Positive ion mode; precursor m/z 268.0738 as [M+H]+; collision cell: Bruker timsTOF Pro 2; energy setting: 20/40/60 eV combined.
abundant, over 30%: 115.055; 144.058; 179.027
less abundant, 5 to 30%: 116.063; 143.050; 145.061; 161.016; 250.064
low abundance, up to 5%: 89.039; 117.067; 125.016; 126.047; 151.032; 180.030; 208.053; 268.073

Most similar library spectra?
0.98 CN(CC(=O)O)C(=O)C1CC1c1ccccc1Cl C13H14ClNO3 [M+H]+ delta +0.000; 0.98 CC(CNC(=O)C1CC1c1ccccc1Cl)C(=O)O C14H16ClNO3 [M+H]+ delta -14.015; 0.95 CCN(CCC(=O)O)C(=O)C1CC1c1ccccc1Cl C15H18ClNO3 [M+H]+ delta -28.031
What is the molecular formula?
C13H14ClNO3
Deduce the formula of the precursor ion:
C13H15ClNO3+
What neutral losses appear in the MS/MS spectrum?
H2O (water) to 250.064
2D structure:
O=C(O)CCNC(=O)C1CC1c1ccccc1Cl
Q: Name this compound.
3-{[2-(2-chlorophenyl)cyclopropyl]formamido}propanoic acid
